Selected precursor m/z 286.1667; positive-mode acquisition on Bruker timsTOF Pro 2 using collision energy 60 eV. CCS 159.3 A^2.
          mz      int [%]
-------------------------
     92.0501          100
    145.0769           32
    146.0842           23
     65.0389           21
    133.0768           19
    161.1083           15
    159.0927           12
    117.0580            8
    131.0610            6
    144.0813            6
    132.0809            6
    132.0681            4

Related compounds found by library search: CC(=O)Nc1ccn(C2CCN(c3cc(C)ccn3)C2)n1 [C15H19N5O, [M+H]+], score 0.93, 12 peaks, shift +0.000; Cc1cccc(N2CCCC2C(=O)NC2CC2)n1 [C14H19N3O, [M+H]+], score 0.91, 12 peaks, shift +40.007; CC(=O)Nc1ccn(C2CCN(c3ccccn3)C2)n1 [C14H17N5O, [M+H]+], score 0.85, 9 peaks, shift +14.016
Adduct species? [M+H]+
Candidate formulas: C15H19N5O (+1.6 ppm), C12H20FN5O2 (-2.4 ppm), C10H19F4N5 (+6.2 ppm), C9H21F2N5O3 (-6.4 ppm); 15 CHNOPSFCl formulas within 10 ppm
Suggest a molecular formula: C15H19N5O
Substructures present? amide, pyridine, pyrrolidine, pyrazole
Report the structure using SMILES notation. CC(=O)Nc1ccn(C2CCN(c3cccc(C)n3)C2)n1
